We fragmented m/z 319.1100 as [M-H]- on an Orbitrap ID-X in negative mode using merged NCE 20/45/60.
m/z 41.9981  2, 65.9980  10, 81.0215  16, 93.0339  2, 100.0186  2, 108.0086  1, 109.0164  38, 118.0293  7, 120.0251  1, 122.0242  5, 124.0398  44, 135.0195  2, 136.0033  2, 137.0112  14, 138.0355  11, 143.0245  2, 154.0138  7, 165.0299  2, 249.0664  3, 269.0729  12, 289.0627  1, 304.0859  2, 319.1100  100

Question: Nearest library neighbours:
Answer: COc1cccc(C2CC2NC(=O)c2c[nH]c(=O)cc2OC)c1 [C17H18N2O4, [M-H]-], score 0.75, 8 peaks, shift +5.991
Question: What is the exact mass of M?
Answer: 320.1172
Question: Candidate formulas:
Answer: C16H17FN2O4 (+0.1 ppm), C17H21O4P (-1.5 ppm), C18H21ClO3 (-2.0 ppm), C13H24ClF3OS (-4.9 ppm); 30 CHNOPSFCl formulas within 5 ppm
Question: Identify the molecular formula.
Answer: C16H17FN2O4
Question: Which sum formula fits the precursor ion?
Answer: C16H16FN2O4-
Question: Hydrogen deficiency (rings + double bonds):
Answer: 9
Question: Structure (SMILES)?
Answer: COc1ccc(C(C)NC(=O)c2c[nH]c(=O)cc2OC)cc1F
